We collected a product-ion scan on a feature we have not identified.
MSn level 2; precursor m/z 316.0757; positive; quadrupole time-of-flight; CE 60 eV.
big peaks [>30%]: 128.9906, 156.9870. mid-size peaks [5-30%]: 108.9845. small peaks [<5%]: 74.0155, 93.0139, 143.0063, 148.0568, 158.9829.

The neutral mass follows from [M+H]+ as 316.0757 - 1.0073 = 315.0684 Da.
Accurate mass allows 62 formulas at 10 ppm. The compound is C14H15ClFNO4 (+3.4 ppm, 7 rings plus double bonds).
Explained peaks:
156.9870 C7H3ClFO+, loss of C7H13NO3
128.9906 C6H3ClF+, loss of C8H13NO4
108.9845 C6H2Cl+, loss of C8H14FNO4
Cleavage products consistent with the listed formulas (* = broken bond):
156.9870 *C(=O)c1c(F)cccc1Cl
128.9906 *c1c(F)cccc1Cl
108.9845 *c1cccc(Cl)c1*
Answer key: 1-(2-chloro-6-fluorobenzoyl)-2-(methoxymethyl)pyrrolidine-2-carboxylic acid (C14H15ClFNO4); SMILES COCC1(C(=O)O)CCCN1C(=O)c1c(F)cccc1Cl
